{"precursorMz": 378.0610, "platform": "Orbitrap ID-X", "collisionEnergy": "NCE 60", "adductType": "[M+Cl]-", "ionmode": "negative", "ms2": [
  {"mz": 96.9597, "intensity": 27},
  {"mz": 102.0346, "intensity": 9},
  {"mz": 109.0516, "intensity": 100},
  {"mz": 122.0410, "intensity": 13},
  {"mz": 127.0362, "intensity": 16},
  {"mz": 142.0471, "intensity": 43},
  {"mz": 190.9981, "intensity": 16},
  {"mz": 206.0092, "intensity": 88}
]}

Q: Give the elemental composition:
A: C13H15F2N5O2S
Q: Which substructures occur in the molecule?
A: sulfonamide, benzene ring, piperazine
Q: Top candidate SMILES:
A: O=S(=O)(c1cccc(C(F)F)c1)N1CCN(c2ncn[nH]2)CC1
